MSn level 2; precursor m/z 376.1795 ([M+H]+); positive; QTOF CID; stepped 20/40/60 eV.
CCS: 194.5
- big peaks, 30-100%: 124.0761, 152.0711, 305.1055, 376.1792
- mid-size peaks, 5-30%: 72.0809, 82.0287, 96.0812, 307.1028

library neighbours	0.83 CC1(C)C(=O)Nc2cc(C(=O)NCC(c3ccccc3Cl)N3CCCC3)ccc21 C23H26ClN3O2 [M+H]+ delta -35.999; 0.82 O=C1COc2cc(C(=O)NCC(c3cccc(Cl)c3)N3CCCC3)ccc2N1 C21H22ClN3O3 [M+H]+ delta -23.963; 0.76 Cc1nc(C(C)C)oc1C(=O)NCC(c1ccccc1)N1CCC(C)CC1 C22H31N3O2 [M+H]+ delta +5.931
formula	C20H26ClN3O2
smiles	Cc1nc(C(C)C)oc1C(=O)NCC(c1ccccc1Cl)N1CCCC1
